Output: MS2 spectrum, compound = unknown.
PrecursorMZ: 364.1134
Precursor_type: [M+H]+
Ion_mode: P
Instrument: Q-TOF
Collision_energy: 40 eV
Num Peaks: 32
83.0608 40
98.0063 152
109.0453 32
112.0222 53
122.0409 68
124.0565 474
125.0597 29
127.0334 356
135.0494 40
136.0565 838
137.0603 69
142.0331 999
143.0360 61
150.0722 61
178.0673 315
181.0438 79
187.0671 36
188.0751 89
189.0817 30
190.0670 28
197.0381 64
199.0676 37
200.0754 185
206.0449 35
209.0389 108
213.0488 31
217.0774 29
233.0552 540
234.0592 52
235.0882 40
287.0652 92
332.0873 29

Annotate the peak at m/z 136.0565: C8H7FN+
Neutral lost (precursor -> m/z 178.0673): C7H10N2O2S
What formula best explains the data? C17H18FN3O3S
Can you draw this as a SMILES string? COCc1nc(CNC(=O)C2CC(=O)N(c3ccccc3F)C2)cs1
